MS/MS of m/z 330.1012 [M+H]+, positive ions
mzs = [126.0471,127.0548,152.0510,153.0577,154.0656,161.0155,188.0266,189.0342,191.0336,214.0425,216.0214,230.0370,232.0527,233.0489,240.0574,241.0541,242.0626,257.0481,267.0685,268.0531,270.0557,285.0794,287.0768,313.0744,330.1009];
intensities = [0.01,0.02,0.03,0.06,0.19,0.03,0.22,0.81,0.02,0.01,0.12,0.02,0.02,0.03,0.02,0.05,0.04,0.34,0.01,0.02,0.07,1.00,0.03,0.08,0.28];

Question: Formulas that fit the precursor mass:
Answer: C10H16ClN9S (+0.4 ppm), C17H16ClN3O2 (+2.5 ppm), C10H19NO11 (-5.7 ppm), C20H12FN3O (-7.6 ppm), C14H16FNO7 (+8.6 ppm); 62 CHNOPSFCl formulas within 10 ppm
Question: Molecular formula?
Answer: C17H16ClN3O2
Question: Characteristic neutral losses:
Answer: CH3NO (formamide (or NH3 + CO)) to 285.0794
Question: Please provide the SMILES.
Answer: NC(=O)C1(NC(=O)c2cncc(-c3ccc(Cl)cc3)c2)CCC1
Question: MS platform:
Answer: Bruker timsTOF Pro 2
Question: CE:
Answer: stepped 20/40/60 eV
Question: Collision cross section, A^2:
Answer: 186.1
